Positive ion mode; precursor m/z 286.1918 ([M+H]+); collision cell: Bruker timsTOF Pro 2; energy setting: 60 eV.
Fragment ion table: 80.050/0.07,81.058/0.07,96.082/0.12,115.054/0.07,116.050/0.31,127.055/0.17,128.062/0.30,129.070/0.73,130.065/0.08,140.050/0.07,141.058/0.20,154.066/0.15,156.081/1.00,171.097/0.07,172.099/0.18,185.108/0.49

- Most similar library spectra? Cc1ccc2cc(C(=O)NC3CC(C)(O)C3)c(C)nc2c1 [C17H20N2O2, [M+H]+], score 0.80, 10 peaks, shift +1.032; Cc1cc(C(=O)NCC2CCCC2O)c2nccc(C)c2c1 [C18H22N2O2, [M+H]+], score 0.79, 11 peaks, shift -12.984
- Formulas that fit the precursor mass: C17H23N3O (+1.4 ppm), C15H28NO2P (-4.4 ppm), C10H20FN9 (+6.9 ppm); 10 CHNOPSFCl formulas within 10 ppm
- Write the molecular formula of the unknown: C17H23N3O
- Annotated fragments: 185.108 C12H13N2+, 172.099 C11H12N2+, 156.081 C11H10N+, 141.058 C10H7N+, 127.055 C10H7+
- Give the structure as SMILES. Cc1ccc2c(C)cc(N3CCC(O)(CN)CC3)nc2c1
